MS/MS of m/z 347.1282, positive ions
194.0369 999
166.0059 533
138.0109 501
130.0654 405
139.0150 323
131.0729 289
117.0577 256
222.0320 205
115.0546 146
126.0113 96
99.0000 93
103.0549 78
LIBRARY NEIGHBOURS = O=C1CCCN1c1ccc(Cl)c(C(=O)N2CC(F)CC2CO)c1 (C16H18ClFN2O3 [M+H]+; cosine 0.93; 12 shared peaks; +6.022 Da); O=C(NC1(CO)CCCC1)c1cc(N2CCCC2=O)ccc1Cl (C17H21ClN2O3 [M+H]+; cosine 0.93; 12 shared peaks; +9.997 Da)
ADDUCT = [M+H]+
FORMULA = C17H19ClN4O2
SMILES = CCc1nn(C)cc1NC(=O)c1cc(N2CCCC2=O)ccc1Cl
INSTRUMENT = Bruker timsTOF Pro 2
COLLISION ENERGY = 60 eV
CCS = 188.6
